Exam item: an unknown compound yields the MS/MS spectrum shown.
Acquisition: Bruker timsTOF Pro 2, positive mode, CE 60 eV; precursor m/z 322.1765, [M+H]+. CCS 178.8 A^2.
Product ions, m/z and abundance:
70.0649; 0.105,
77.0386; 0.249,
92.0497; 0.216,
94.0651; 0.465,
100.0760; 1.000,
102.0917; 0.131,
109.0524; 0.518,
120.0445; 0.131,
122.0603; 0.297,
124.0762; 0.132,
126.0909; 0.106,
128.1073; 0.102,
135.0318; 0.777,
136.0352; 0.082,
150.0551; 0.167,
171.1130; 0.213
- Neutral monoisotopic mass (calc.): 321.1689
- Parent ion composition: C16H24N3O4+
- Class-specific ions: 100.0760 = methylene-morpholinium; 77.0386 = phenyl
- What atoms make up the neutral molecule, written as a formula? C16H23N3O4
- What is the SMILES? COc1ccccc1NC(=O)C(=O)NCCCN1CCOCC1
